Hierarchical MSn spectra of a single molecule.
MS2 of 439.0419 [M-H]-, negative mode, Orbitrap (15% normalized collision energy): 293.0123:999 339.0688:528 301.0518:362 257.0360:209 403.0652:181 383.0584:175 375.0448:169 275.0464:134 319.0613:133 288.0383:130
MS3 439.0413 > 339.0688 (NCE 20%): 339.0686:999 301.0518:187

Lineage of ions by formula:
C18H11ClF3N4O4- -(CH2ClFO2)-> C17H9F2N4O2-
FORMULA	C18H12ClF3N4O4
NAME	Delafloxacin
SMILES	C1C(O)CN1c1c(F)cc2c(=O)c(C(=O)O)cn(-c3nc(N)c(F)cc3F)c2c1Cl
